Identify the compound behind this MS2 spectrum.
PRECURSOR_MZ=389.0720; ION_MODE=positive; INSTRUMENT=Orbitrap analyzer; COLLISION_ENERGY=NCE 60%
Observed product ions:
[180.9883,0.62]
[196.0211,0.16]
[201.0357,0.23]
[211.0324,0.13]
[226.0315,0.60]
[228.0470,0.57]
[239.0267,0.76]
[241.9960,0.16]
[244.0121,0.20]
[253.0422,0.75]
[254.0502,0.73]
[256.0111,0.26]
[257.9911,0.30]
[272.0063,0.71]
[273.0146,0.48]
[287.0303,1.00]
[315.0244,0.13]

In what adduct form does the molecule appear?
[M+H]+
Molecular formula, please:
C17H16N4O3S2
Annotation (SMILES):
CNC(=O)NC(=O)CSc1ncnc2scc(-c3cccc(OC)c3)c12
